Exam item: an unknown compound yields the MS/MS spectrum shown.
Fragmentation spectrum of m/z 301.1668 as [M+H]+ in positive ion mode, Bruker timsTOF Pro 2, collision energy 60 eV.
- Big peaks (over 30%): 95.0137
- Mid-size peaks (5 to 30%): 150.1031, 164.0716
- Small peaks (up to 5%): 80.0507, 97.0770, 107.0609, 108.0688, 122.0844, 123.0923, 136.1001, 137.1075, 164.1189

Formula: C16H20N4O2
Smiles: CCc1cc(N2CCN(C(=O)c3ccco3)CC2)nc(C)n1
